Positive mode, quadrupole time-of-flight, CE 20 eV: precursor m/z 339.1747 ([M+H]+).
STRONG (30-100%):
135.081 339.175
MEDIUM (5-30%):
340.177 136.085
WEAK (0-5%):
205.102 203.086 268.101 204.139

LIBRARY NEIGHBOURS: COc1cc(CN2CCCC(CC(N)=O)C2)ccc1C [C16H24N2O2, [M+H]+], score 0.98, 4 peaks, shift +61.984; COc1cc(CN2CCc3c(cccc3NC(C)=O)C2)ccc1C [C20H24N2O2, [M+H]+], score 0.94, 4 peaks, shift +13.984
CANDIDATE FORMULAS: C7H22ClF3N10 (+1.4 ppm), C16H31ClO3S (-2.4 ppm), C17H26N2O3S (+3.0 ppm), C14H25ClF2N4O (-3.2 ppm), C9H22F4N6O3 (-4.5 ppm); 42 CHNOPSFCl formulas within 10 ppm
FORMULA: C17H26N2O3S
PRECURSOR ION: C17H27N2O3S+
SMILES: COc1cc(CN2CCC(S(=O)(=O)N3CCCC3)C2)ccc1C
